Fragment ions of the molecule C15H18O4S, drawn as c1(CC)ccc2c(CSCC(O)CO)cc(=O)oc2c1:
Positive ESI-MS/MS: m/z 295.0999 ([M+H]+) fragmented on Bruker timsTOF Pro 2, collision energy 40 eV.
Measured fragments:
<peaks>
128.062  46
143.086  21
144.057  20
145.065  53
159.081  63
173.060  20
177.037  22
188.084  100
</peaks>
CCS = 168.5
